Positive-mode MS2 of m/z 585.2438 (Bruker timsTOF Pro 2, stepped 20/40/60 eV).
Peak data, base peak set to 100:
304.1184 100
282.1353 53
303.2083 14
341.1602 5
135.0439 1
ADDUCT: [2M+Na]+
NEUTRAL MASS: 281.1277
FORMULA: C15H15N5O
PRECURSOR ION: C30H30N10NaO2+
